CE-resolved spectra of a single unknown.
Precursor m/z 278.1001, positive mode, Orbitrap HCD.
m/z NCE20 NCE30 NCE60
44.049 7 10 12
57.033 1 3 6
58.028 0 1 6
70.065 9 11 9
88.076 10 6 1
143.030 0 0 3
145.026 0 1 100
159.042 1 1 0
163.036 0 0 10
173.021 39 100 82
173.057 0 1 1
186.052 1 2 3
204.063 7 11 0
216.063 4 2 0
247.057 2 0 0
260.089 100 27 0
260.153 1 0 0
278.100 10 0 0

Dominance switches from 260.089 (C12H13F3NO2+) to 145.026 (C7H4F3+) across the collision energy range.
Adduct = [M+H]+
Fragments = 260.089 C12H13F3NO2+; 204.063 C9H9F3NO+; 173.021 C8H4F3O+; 145.026 C7H4F3+; 88.076 C4H10NO+; 70.065 C4H8N+; 44.049 C2H6N+
Formula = C12H14F3NO3
Smiles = CN(CC(O)CO)C(=O)c1ccc(C(F)F)c(F)c1
